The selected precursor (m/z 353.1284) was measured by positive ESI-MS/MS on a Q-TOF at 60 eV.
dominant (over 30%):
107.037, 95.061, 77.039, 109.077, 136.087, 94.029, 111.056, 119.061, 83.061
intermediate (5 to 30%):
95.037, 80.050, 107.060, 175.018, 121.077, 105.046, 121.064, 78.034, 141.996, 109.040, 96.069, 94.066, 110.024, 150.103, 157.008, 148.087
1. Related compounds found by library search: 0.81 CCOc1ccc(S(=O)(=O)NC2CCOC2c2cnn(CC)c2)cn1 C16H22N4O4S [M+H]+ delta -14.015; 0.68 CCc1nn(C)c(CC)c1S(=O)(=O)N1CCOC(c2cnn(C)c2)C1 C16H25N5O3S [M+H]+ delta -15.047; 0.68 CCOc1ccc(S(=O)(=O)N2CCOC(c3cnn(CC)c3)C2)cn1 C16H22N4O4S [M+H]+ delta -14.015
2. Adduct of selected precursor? [M+H]+
3. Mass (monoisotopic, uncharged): 352.1205
4. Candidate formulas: C15H20N4O4S (+1.7 ppm), C13H22F2N4OS2 (+2.3 ppm), C21H21O3P (-4.8 ppm); 89 CHNOPSFCl formulas within 10 ppm
5. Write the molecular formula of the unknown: C15H20N4O4S
6. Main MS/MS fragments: 136.087 C7H10N3+, 111.056 C5H7N2O+, 109.077 C6H9N2+, 95.061 C5H7N2+, 94.029 C5H4NO+
7. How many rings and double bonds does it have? 8
8. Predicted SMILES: n1cc(S(=O)(=O)NC2CCOC2c2cnn(C)c2)ccc1OCC
